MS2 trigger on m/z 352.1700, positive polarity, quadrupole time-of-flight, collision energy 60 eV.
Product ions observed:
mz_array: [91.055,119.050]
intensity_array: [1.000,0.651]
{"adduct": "[M+H]+", "formula": "C17H25N3O3S", "smiles": "Cc1ccc(C(=O)N2CCN(S(=O)(=O)N3CCCCC3)CC2)cc1", "name": "1-(4-methylbenzoyl)-4-(piperidine-1-sulfonyl)piperazine"}
